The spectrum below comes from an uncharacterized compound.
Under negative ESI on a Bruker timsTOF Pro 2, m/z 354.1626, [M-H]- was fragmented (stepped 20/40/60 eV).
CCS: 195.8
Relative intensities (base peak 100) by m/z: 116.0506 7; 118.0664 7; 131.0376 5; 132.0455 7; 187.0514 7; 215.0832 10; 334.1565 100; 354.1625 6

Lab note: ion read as [M-H]-, so M = 354.1626 + 1.0073 = 355.1699 Da.
Accurate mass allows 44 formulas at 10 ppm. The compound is C20H22FN3O2 (+0.8 ppm, 11 rings plus double bonds).
Explaining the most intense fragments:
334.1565 C20H20N3O2-, loss of hydrogen fluoride (FH)
215.0832 C12H11N2O2-, loss of C8H10FN
187.0514 C10H7N2O2-, loss of C10H14FN
132.0455 C8H6NO-, loss of C12H15FN2O
131.0376 C8H5NO-, loss of C12H16FN2O
118.0664 C8H8N-, loss of C12H13FN2O2
116.0506 C8H6N-, loss of C12H15FN2O2
Candidate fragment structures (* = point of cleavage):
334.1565 *c1ccc(C(=O)NCC(C)N2CCc3ccccc32)cc1NC(C)=O
215.0832 *c1ccc(C(=O)NCC(*)C)cc1NC(C)=O
187.0514 *CNC(=O)c1ccc(*)c(NC(C)=O)c1
132.0455 *c1ccc(*)c(NC(C)=O)c1
What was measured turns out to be CC(=O)Nc1cc(C(=O)NCC(C)N2CCc3ccccc32)ccc1F, i.e. C20H22FN3O2.
